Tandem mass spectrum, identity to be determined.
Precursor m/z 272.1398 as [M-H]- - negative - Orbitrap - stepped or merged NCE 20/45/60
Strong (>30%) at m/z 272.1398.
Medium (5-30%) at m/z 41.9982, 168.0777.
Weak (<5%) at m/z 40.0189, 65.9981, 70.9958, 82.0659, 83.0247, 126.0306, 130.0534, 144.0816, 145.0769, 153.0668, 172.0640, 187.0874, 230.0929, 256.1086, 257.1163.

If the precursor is [M-H]-, then M = 272.1398 + 1.0073 = 273.1471 Da.
7 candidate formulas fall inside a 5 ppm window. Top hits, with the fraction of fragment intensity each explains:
C15H19N3O2 -2.4 ppm, 95%
C10H19F4N3O +2.4 ppm, 34%
C8H16FN9O +3.3 ppm, 68%
C7H21ClFN7O -3.4 ppm, 13%
C8H19N9S -4.9 ppm, 16%
Discriminating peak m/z 168.0777: C15H19N3O2 explains as C7H10N3O2-; C8H16FN9O has no candidate.
Taking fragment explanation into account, C15H19N3O2 ranks highest (-2.4 ppm; RDBE 8).
Product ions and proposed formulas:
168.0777 C7H10N3O2-, loss of C8H8
83.0247 C3H3N2O-, loss of C12H15NO
41.9982 CNO-, loss of C14H18N2O; cyanate
Our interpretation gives Mavacamten (C15H19N3O2): CC(Nc1cc(=O)n(C(C)C)c(=O)[nH]1)c1ccccc1
